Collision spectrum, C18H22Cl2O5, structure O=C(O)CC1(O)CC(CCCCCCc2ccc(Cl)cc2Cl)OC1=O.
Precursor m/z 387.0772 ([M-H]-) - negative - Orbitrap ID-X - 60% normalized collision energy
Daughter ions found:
strong (>30%): 57.034 [C3H5O-]
medium (5-30%): 111.008 [C5H3O3-] 87.008 [C3H3O3-] 85.029 [C4H5O2-] 60.993 59.013 [C2H3O2-]
weak (<5%): 67.018 [C4H3O-] 41.003 [C2HO-]
